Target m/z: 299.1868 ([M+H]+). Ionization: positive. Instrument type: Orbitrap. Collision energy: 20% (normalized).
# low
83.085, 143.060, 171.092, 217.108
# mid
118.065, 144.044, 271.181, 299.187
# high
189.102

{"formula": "C17H22N4O", "precursor_ion": "C17H23N4O+", "fragments": "144.044 C9H6NO+; 118.065 C8H8N+", "smiles": "CCN(C(=O)c1ccc(-n2ccnn2)cc1)C1CCCCC1"}
